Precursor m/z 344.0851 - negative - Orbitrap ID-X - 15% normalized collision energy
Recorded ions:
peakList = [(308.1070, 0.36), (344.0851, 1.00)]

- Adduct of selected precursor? [M+Cl]-
- What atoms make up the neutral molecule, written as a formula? C19H16FNO2
- Functional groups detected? amide; alcohol; benzene ring; aryl fluoride
- Structure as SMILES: O=C(NCC(O)c1cccc2ccccc12)c1cccc(F)c1
